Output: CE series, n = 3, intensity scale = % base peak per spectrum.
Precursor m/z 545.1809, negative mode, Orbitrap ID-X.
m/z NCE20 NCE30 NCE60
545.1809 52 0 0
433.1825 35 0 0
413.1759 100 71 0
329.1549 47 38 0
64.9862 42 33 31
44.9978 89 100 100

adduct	[M+HCOO]-
fragments	64.9862 CH2FS-; 44.9978 CHO2-
formula	C25H31F3O5S
smiles	CCC(=O)OC1(C(=O)SCF)C(C)CC2C3CC(F)C4=CC(=O)C=CC4(C)C3(F)C(O)CC21C
name	Fluticasone propionate
